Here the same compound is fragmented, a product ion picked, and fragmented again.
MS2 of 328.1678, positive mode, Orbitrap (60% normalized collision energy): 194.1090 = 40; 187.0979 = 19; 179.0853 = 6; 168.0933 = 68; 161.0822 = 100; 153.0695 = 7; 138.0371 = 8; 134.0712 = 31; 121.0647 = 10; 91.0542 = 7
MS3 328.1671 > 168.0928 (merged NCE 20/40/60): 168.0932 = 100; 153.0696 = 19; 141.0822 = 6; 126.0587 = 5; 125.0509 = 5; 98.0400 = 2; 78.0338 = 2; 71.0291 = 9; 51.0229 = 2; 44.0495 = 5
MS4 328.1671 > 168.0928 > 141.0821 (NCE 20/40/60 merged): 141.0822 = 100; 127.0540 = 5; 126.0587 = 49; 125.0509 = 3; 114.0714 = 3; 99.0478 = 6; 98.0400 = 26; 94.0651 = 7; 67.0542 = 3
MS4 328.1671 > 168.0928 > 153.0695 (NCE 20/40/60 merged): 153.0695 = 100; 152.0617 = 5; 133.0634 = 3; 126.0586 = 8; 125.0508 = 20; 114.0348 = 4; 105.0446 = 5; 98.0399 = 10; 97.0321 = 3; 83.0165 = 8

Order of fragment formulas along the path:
C16H19FN7+ -(C8H8N4)-> C8H11FN3+ -(CHN)-> C7H10FN2+
C16H19FN7+ -(C8H8N4)-> C8H11FN3+ -(CH3)-> C7H8FN3+
Question: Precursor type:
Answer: [M+H]+
Question: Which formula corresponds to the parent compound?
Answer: C16H18FN7
Question: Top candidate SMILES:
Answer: CCc1ncnc(N2CCN(c3ncnc4cc[nH]c34)CC2)c1F
